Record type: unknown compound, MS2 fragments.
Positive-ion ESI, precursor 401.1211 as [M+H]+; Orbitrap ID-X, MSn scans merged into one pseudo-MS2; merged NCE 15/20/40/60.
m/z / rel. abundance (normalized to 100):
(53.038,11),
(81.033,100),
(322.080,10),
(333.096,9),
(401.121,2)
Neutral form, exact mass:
400.1147
Which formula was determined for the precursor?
C20H16F3N4O2+
Which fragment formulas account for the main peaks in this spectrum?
333.096 C16H12F3N4O+; 81.033 C5H5O+; 53.038 C4H5+
What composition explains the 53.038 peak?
C4H5+
Precursor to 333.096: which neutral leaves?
C4H4O
Determine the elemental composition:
C20H15F3N4O2
How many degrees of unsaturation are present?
14
Moieties:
amide; benzene ring; furan; pyrazole; pyrimidine; trifluoromethyl
Resolved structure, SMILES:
Cc1ccc(-c2cc(C(F)(F)F)n3nc(C(=O)NCc4ccco4)cc3n2)cc1
